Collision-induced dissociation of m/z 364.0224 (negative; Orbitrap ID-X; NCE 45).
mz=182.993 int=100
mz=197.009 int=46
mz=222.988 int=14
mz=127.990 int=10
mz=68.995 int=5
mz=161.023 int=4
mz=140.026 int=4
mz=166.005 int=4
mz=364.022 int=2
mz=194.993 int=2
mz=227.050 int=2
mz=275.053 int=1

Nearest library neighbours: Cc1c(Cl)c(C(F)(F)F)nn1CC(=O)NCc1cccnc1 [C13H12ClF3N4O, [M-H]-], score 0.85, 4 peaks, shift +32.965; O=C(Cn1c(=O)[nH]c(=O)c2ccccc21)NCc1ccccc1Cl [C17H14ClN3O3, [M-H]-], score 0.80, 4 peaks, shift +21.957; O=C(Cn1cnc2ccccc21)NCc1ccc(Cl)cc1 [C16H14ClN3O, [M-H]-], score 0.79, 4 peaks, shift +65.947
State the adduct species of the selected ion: [M-H]-
Which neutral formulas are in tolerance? C15H12FN3O3S2 (-2.0 ppm), C9H11F4N3O6S (-2.2 ppm), C11H9F2N3O9 (-2.8 ppm), C14H12Cl2F3N3O (-3.5 ppm); 73 CHNOPSFCl formulas within 5 ppm
Elemental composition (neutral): C14H12Cl2F3N3O
Compound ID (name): N-(2-chloro-3-methylphenyl)-2-[4-chloro-5-methyl-3-(trifluoromethyl)-1H-pyrazol-1-yl]acetamide
SMILES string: Cc1cccc(NC(=O)Cn2nc(C(F)(F)F)c(Cl)c2C)c1Cl
